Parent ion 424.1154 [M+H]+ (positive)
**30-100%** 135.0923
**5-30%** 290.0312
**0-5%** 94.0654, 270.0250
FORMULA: C19H17ClF3N5O
SMILES: Cn1ncc2c1CCCC2Nc1cnn(-c2cccc(C(F)(F)F)c2)c(=O)c1Cl
INSTRUMENT: Bruker timsTOF Pro 2
COLLISION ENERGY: 40 eV
CCS: 201.8
